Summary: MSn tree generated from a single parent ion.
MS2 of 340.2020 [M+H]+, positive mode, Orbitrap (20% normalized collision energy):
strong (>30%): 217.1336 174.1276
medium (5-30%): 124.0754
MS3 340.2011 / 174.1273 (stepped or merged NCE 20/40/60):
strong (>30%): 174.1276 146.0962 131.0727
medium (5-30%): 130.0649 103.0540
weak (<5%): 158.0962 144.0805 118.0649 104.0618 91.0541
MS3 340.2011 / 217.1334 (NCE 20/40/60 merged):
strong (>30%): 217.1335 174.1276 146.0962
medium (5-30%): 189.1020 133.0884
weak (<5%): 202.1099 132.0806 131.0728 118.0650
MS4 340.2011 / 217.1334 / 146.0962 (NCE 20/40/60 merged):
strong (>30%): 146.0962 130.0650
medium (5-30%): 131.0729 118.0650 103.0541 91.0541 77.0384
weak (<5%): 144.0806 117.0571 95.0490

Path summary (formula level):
C20H26N3O2+, minus C8H10N2O2 gives C12H16N+
C20H26N3O2+, minus C7H9NO gives C13H17N2O+, minus C3H5NO gives C10H12N+
- Formula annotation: C20H25N3O2
- Give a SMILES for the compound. COc1ccccc1NC(=O)NCCc1ccc2c(c1)CCCN2C
